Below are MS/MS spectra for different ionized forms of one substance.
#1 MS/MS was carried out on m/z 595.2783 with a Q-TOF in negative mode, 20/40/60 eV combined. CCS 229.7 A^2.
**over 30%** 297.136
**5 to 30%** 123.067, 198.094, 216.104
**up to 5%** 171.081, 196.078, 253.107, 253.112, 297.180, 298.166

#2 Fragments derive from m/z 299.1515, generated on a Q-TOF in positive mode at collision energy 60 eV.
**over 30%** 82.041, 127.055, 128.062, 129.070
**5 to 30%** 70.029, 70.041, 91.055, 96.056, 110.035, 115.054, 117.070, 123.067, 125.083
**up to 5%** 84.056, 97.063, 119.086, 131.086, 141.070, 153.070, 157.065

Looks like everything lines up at 298.1428 from 595.2783 as [2M-H]-, 298.1442 from 299.1515 as [M+H]+ neutral.
Formula: C16H18N4O2
Fragments: from the [M+H]+ precursor, 129.070 C10H9+; 128.062 C10H8+; 127.055 C10H7+; 125.083 C5H9N4+; 82.041 C3H4N3+
Smiles: O=C(N1CCn2cnnc2C1)C1(O)CCc2ccccc2C1
